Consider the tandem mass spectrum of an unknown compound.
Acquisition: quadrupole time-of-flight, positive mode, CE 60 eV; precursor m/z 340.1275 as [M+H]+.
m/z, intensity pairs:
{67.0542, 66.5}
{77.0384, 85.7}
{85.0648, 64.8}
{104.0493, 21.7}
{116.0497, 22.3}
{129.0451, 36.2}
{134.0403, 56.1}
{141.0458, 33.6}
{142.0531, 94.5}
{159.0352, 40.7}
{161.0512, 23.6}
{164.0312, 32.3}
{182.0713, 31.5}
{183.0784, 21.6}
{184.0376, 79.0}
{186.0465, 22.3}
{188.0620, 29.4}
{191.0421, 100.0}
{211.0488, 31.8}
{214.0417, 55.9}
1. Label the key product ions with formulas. 191.0421 C10H5F2N2+; 142.0531 C9H6N2+; 77.0384 C6H5+
2. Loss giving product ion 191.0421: C6H12FNO2
3. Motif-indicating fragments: 77.0384 = phenyl
4. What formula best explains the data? C16H16F3N3O2
5. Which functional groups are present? amide, benzene ring, pyrazole, trifluoromethyl
6. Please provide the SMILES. CC1CCC(C(=O)Nc2cnn(-c3ccccc3)c2C(F)(F)F)O1
